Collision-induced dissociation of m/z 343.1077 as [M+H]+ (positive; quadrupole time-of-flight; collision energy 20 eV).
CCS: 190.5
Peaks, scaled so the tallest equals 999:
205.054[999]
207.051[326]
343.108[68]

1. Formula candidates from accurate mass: C16H15ClN6O (+2.4 ppm), C9H11F5N8O (+8.3 ppm), C17H20ClFO4 (-8.7 ppm); 89 CHNOPSFCl formulas within 10 ppm
2. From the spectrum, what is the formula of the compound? C16H15ClN6O
3. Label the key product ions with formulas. 205.054 C11H10ClN2+
4. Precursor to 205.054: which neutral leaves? C5H6N4O
5. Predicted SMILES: Cn1ccc(C(NC(=O)c2nccnc2N)c2ccc(Cl)cc2)n1
6. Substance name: 3-amino-N-[(4-chlorophenyl)(1-methyl-1H-pyrazol-3-yl)methyl]pyrazine-2-carboxamide
